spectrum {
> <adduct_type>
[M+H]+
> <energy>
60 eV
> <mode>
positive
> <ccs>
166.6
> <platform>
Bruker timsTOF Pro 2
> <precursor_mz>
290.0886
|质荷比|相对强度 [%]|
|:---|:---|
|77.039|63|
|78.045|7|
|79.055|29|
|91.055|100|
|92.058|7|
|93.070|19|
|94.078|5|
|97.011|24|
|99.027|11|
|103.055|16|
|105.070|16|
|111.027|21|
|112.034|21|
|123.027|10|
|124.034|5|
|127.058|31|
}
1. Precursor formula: C12H20NO3S2+
2. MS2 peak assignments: 127.058 C7H11S+, 123.027 C7H7S+
3. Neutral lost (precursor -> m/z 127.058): C5H9NO3S
4. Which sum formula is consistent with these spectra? C12H19NO3S2
5. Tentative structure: CC1(O)CN(S(=O)(=O)c2ccc(C(C)(C)C)s2)C1
6. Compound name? 1-[(5-tert-butylthiophen-2-yl)sulfonyl]-3-methylazetidin-3-ol
